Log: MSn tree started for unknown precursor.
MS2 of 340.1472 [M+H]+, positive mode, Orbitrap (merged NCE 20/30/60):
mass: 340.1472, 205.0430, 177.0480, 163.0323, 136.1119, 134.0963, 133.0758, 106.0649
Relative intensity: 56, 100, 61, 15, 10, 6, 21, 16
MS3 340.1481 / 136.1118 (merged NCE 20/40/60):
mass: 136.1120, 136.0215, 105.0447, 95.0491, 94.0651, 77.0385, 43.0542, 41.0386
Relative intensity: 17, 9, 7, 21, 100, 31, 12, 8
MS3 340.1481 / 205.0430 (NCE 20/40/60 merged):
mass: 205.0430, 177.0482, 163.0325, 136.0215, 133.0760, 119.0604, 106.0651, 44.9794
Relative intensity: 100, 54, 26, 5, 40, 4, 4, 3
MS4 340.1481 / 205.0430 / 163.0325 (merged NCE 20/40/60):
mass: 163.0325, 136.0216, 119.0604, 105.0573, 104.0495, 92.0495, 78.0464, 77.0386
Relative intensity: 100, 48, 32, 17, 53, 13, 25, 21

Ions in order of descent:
C19H22N3OS+, minus C10H8N2OS gives C9H14N+
C19H22N3OS+, minus C9H13N gives C10H9N2OS+, minus C2H2O gives C8H7N2S+
What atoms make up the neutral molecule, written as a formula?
C19H21N3OS
What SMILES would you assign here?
Cc1cccc2[nH]c(SCC(=O)N(c3ccccc3)C(C)C)nc12
